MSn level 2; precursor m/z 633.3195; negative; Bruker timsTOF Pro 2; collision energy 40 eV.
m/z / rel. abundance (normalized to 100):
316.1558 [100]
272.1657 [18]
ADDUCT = [2M-H]-
FORMULA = C18H23NO4
SMILES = CCOc1cccc(C(=O)N2CC3CCCCC3(C(=O)O)C2)c1
NAME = rac-(3aR,7aR)-2-(3-ethoxybenzoyl)-octahydro-1H-isoindole-3a-carboxylic acid
